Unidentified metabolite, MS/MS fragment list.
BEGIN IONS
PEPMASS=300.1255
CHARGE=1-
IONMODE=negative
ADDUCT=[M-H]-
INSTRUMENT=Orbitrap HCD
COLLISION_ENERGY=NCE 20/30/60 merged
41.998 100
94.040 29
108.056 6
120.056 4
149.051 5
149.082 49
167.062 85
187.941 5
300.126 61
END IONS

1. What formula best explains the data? C15H16FN5O
2. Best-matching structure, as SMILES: O=C(NCc1ccc(F)cc1)NC1CN(c2cnccn2)C1
3. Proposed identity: 1-[(4-fluorophenyl)methyl]-3-[1-(pyrazin-2-yl)azetidin-3-yl]urea
